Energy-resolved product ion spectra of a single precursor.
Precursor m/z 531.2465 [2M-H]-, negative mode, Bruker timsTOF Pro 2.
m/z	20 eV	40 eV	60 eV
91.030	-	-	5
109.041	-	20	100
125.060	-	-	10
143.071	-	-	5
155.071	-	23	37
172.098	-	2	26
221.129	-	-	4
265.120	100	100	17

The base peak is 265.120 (C13H17N2O4-) when the collision energy is low and 109.041 (C5H5N2O-) when it is high.
Fragments	265.120 C13H17N2O4-, 172.098 C8H14NO3-, 155.071 C8H11O3-, 125.060 C7H9O2-, 109.041 C5H5N2O-
Formula	C13H18N2O4
Smiles	O=C(NCC(C(=O)O)C1CCOCC1)c1ccc[nH]1
